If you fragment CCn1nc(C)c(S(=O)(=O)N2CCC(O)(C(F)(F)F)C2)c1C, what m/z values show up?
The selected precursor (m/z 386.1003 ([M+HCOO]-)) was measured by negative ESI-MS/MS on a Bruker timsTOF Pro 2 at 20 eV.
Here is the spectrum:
187.052:13 270.092:100 340.094:18 386.100:5
CCS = 183.3
